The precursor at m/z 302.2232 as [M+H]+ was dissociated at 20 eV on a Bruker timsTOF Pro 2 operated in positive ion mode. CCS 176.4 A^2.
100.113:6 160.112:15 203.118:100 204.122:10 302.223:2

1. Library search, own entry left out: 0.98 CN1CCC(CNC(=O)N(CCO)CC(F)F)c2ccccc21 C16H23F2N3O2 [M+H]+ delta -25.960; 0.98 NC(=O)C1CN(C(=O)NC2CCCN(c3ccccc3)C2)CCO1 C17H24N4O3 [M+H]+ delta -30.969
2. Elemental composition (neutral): C18H27N3O
3. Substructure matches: urea, pyridine
4. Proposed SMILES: CN(CC1CCC1)C(=O)NC(c1ccccn1)C1CCCC1
